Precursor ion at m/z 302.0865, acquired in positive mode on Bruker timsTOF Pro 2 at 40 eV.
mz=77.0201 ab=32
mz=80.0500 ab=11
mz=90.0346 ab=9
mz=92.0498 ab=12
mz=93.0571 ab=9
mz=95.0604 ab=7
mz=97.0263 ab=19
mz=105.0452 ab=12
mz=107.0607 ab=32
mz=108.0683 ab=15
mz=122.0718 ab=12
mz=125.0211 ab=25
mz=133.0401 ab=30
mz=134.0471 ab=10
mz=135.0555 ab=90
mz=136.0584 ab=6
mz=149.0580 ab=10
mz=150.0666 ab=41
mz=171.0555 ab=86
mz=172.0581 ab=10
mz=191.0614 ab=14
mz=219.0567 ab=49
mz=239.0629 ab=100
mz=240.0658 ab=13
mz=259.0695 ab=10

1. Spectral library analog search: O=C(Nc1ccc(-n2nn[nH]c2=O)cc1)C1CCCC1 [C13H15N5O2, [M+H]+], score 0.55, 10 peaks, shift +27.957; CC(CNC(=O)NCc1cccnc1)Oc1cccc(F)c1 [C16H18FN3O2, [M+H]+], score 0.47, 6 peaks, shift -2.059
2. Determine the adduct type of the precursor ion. [M+H]+
3. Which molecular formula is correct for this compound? C11H10F3N5O2
4. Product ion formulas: 125.0211 C4H4F3O+; 97.0263 C3H4F3+; 77.0201 C3H3F2+
5. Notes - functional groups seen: amide, benzene ring, trifluoromethyl
6. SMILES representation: O=C(CCC(F)(F)F)Nc1ccc(-n2nn[nH]c2=O)cc1
